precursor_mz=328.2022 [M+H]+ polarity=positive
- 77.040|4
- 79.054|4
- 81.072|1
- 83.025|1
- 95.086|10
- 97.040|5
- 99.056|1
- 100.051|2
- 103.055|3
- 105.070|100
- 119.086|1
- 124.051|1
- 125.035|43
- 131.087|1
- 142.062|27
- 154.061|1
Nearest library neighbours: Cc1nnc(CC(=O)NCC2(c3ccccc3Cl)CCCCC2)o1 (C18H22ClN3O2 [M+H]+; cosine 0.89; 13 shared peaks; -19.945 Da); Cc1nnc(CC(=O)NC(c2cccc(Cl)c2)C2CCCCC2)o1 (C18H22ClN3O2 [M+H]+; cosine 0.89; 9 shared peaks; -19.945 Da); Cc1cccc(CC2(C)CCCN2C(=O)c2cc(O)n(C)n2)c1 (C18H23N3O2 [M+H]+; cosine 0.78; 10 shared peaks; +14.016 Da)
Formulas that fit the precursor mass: C19H25N3O2 (+0.8 ppm), C16H26FN3O3 (-2.7 ppm), C14H31FNO4P (-7.8 ppm); 27 CHNOPSFCl formulas within 10 ppm
Molecular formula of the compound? C19H25N3O2
Moieties: amide, benzene ring
State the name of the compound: 2-(5-methyl-1,3,4-oxadiazol-2-yl)-N-{[1-(2-methylphenyl)cyclohexyl]methyl}acetamide
Deduced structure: Cc1nnc(CC(=O)NCC2(c3ccccc3C)CCCCC2)o1
Instrument: Bruker timsTOF Pro 2
Collision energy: 40 eV
CCS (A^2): 179.2
